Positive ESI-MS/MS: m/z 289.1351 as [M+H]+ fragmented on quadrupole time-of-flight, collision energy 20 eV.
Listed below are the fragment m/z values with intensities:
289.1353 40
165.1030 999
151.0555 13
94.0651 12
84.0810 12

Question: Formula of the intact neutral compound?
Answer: C16H17FN2O2
Question: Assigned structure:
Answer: N#CC1(C(=O)N2CCOc3cccc(F)c3C2)CCCC1
